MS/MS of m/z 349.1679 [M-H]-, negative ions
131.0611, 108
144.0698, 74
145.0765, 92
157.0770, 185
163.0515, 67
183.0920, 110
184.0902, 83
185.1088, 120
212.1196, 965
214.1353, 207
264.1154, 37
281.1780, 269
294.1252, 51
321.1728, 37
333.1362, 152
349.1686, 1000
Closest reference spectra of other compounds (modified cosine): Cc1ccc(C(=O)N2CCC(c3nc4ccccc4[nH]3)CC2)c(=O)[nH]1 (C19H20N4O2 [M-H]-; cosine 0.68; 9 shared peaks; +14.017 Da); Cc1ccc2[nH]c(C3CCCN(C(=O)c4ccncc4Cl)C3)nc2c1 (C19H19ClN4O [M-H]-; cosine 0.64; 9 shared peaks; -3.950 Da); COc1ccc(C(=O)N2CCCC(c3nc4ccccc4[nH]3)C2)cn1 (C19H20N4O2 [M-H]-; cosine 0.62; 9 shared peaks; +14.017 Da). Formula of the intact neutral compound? C20H22N4O2. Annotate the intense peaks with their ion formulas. 333.1362 C19H17N4O2-, 281.1780 C17H21N4-, 214.1353 C13H16N3-, 212.1196 C13H14N3-, 185.1088 C12H13N2-, 183.0920 C12H11N2-, 157.0770 C10H9N2-, 131.0611 C8H7N2-. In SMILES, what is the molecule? Cc1ccc2[nH]c(C3CCCN(C(=O)c4cccn(C)c4=O)C3)nc2c1. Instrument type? Bruker timsTOF Pro 2. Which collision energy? 40 eV. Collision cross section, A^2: 185.8.
